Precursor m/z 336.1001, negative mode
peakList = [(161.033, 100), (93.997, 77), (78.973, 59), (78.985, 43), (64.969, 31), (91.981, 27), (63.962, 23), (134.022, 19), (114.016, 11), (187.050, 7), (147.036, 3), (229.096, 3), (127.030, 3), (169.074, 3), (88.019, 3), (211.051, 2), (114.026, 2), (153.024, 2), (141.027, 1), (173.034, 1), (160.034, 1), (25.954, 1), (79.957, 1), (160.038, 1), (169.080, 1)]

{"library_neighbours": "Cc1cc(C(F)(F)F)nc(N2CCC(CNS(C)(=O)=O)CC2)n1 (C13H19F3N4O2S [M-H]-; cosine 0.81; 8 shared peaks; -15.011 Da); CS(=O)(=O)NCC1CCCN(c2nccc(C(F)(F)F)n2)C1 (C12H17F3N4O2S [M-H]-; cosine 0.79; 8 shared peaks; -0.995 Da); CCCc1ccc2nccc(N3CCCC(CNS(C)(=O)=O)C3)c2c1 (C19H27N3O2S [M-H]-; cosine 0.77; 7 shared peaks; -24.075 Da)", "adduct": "[M-H]-", "formula": "C13H18F3N3O2S", "fragments": "161.033 C6H4F3N2-, 93.997 CH4NO2S-, 78.985 CH3O2S-, 78.973 HNO2S-, 64.969 HO2S-", "groups": "sulfonamide; pyridine; piperidine; trifluoromethyl", "smiles": "CS(=O)(=O)NCC1CCCN(c2cc(C(F)(F)F)ccn2)C1", "name": "N-({1-[4-(trifluoromethyl)pyridin-2-yl]piperidin-3-yl}methyl)methanesulfonamide", "instrument": "Bruker timsTOF Pro 2", "collision_energy": "60 eV", "ccs": "176.4"}
